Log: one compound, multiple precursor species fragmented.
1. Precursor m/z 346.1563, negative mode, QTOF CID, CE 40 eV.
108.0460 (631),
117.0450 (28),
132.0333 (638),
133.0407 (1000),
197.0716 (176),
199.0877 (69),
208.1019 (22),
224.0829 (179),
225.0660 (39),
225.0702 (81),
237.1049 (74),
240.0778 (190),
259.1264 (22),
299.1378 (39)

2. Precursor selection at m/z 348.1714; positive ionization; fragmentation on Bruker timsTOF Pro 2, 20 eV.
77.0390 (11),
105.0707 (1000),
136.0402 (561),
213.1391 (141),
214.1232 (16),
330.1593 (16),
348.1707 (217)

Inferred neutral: 347.1636 from 346.1563 as [M-H]-; 347.1641 from 348.1714 as [M+H]+
Formula: C21H21N3O2
Fragments: from the [M+H]+ precursor, 213.1391 C14H17N2+; 136.0402 C7H6NO2+; 105.0707 C8H9+
Smiles: Cc1ccccc1CNc1ccccc1NC(=O)c1c[nH]c(=O)cc1C
